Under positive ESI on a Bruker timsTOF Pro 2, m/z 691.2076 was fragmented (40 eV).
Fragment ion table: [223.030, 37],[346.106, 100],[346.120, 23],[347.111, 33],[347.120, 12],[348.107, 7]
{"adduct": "[2M+H]+", "formula": "C16H16ClN5O2", "name": "1-(4-chloro-3-{2H,4H,5H,6H,7H-pyrazolo[4,3-b]pyridine-4-carbonyl}phenyl)imidazolidin-2-one", "smiles": "O=C1NCCN1c1ccc(Cl)c(C(=O)N2CCCc3n[nH]cc32)c1"}
